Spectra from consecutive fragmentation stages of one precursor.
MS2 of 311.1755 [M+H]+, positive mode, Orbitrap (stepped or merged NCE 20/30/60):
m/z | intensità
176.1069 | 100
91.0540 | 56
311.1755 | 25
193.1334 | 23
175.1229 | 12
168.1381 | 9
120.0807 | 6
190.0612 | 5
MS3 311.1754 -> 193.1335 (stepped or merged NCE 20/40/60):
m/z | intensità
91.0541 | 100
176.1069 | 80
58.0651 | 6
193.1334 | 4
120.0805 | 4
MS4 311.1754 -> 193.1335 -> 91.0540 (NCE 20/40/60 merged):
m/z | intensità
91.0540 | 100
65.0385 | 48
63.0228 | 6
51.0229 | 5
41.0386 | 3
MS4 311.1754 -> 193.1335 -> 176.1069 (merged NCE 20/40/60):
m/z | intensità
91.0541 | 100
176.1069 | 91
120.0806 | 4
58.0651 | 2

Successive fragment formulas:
C19H23N2O2+ -(C8H6O)-> C11H17N2O+ -(C4H10N2O)-> C7H7+
C19H23N2O2+ -(C8H6O)-> C11H17N2O+ -(H3N)-> C11H14NO+
Q: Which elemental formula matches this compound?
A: C19H22N2O2
Q: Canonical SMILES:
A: O=C(Cc1ccccc1)NCCCNC(=O)Cc1ccccc1
